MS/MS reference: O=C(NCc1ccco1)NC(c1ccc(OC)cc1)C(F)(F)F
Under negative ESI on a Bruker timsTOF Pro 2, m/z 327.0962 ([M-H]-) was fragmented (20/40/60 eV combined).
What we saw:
moz: [164.052, 102.035, 149.027, 96.046, 184.058, 68.997, 206.048, 327.095, 191.025, 210.037, 257.093, 257.090]
intensity: [100, 63, 40, 40, 33, 28, 24, 22, 16, 7, 7, 6]
